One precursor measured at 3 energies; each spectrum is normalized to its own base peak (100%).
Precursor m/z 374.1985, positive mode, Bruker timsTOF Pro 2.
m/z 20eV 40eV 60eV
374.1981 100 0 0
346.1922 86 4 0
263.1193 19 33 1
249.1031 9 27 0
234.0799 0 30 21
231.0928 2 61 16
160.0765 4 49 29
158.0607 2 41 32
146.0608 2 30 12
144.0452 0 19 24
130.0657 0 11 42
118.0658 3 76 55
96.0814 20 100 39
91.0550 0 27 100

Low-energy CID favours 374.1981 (C22H24N5O+), whereas high-energy CID favours 91.0550 (C7H7+).
adduct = [M+H]+
formula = C22H23N5O
smiles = Cc1ccc(-n2cc(C(=O)N3CC4CCCN4Cc4ccccc43)nn2)cc1
